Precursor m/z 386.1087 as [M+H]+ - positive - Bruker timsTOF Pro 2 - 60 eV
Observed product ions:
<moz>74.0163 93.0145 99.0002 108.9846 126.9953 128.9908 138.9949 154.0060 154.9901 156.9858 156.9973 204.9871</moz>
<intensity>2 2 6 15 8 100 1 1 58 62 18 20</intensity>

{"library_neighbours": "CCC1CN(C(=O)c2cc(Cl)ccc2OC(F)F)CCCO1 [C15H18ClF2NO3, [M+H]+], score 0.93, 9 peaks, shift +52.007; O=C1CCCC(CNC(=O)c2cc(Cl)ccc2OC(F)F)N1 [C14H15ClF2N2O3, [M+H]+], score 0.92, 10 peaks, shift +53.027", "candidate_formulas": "C17H18ClF2N3O3 (+2.5 ppm), C10H21ClN7O5P (-4.2 ppm), C13H16F5N5OS (+4.8 ppm), C11H23ClF3N3O4S (-9.3 ppm); 146 CHNOPSFCl formulas within 10 ppm", "formula": "C17H18ClF2N3O3", "fragments": "204.9871 C8H4ClF2O2+", "smiles": "CC(C)C(NC(=O)c1cc(Cl)ccc1OC(F)F)c1nc(C2CC2)no1"}
